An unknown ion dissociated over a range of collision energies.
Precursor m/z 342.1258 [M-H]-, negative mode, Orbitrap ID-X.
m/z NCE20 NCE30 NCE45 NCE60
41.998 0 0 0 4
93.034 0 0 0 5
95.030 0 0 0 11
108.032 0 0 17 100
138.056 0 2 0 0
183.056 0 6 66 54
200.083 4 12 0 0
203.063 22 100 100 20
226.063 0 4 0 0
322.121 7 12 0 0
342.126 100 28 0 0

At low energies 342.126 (C18H17FN3O3-) dominates the spectrum; 108.032 (C5H4N2O-) does so at high energies.
Fragments: 322.121 C18H16N3O3-, 203.063 C11H8FN2O-, 200.083 C11H10N3O-, 183.056 C11H7N2O-, 108.032 C5H4N2O-, 95.030 C6H4F-
Formula: C18H18FN3O3
Smiles: O=C(CC1CCCC(=O)N1)Nc1ccc(Oc2ccccc2F)nc1
